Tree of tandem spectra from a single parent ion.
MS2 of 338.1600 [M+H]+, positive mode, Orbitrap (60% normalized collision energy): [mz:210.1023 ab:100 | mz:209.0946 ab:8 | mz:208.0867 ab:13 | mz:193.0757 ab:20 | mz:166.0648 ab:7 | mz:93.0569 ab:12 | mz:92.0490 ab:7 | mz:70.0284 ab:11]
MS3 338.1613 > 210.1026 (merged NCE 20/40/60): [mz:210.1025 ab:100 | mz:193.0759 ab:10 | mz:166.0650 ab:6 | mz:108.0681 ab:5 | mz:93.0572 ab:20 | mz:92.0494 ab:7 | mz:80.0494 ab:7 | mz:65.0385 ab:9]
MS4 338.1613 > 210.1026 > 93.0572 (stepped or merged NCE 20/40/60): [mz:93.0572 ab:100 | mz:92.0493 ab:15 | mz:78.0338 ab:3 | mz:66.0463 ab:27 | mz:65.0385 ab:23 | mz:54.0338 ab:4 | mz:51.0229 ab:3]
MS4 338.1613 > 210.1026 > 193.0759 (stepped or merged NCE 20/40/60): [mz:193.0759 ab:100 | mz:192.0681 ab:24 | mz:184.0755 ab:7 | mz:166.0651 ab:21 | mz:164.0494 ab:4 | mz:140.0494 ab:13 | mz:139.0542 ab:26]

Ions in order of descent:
C18H20N5O2+ -(C5H8N2O2)-> C13H12N3+ -(C7H5N2)-> C6H7N+
C18H20N5O2+ -(C5H8N2O2)-> C13H12N3+ -(H3N)-> C13H9N2+
FORMULA	C18H19N5O2
SMILES	CNC(=O)NCCC(=O)Nc1ccc(-n2ncc3ccccc32)cc1
